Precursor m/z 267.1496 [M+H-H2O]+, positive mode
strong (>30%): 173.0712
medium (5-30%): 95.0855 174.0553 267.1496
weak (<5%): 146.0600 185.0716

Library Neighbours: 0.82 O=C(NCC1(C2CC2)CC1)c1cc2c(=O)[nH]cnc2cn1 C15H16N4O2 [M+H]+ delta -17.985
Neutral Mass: 284.1525
Formula: C17H20N2O2
Groups: amide, alcohol, benzene ring, pyridine
Smiles: O=C(NCC1(O)CCCCC1)c1ccc2ccccc2n1
Instrument: Orbitrap ID-X
Collision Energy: NCE 20%
